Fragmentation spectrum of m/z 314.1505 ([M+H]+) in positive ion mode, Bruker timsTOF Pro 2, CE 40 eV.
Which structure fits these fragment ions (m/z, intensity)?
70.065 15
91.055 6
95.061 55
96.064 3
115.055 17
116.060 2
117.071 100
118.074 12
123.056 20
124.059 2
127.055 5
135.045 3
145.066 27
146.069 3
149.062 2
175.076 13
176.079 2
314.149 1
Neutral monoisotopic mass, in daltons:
313.1426
Formula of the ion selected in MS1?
C17H20N3O3+
Main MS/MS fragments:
145.066 C10H9O+, 117.071 C9H9+, 95.061 C5H7N2+
Assign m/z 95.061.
C5H7N2+
From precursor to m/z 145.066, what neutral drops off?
C7H11N3O2
Which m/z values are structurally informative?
91.055 = benzyl/tropylium; 70.065 = pyrrolinium (proline/pyrrolidine immonium)
What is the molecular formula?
C17H19N3O3
RDBE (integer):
10
Does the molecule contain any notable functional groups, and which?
amide; benzene ring; pyrrolidine; pyrazole
Structure, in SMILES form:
Cn1cc(CC(=O)N2CCCC2c2ccc3c(c2)OCO3)cn1
Q: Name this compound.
1-[2-(1,3-dioxaindan-5-yl)pyrrolidin-1-yl]-2-(1-methyl-1H-pyrazol-4-yl)ethan-1-one
